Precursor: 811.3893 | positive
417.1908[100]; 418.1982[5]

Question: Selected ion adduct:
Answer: [2M+Na]+
Question: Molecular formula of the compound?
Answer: C22H26N4O3
Question: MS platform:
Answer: Bruker timsTOF Pro 2
Question: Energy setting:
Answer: 20 eV
Question: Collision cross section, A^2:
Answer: 274.0
